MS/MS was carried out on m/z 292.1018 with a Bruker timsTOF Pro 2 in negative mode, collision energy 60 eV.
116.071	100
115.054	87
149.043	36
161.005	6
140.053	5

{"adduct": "[M-H]-", "neutral_mass": "293.1086", "formula": "C15H19NO3S", "rdbe": "7", "smiles": "CCN(CCC(=O)O)C(=O)C1SCCc2ccccc21"}
